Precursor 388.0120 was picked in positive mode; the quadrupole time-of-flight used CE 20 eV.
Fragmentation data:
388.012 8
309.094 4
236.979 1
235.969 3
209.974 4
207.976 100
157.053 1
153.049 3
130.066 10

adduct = [M+H]+
formula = C17H14BrN3OS
fragments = 309.094 C17H15N3OS+, 207.976 C9H7BrN+, 153.049 C7H9N2S+, 130.066 C9H8N+
diagnostic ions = 130.066 = indolylmethyl (quinolinium)
smiles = CCc1cc(C#N)c(NC(=O)Cc2c[nH]c3cc(Br)ccc23)s1
